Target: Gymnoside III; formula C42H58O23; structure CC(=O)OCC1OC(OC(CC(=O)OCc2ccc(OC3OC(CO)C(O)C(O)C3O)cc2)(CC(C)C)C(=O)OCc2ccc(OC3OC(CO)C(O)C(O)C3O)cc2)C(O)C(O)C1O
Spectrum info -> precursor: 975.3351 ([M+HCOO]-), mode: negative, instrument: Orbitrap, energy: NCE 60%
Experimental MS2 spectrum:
intense (above 30% of base peak) at m/z 127.076 153.055.
moderate (5-30%) at m/z 59.013 [C2H3O2-] 73.029 [C3H5O2-] 109.065 123.045 138.032 [C7H6O3-] 171.066 [C8H11O4-].
faint (below 5%) at m/z 71.013 [C3H3O2-] 81.070 83.013 [C4H3O2-] 101.024 [C4H5O3-] 113.024 [C5H5O3-].
